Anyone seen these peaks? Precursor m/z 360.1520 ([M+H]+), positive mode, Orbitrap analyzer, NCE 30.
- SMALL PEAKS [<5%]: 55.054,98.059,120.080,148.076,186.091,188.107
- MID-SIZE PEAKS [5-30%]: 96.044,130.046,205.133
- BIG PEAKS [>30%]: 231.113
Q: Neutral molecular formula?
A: C19H19F2N3O2
Q: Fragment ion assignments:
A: 231.113 C13H15N2O2+, 205.133 C12H17N2O+, 188.107 C12H14NO+, 130.046 C6H6F2N+, 96.044 C5H6NO+
Q: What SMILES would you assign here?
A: Cc1ccc(N2CC(CNC(=O)Nc3c(F)cccc3F)CC2=O)cc1
